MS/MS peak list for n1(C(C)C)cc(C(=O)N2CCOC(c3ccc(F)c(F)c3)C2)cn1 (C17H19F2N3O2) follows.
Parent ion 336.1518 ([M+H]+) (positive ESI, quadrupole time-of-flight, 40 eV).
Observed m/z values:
- 0-5%: 180.0622 [C10H8F2N+]
- 5-30%: 137.0713 [C7H9N2O+], 207.0732
- 30-100%: 95.0245 [C4H3N2O+]
CCS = 181.7
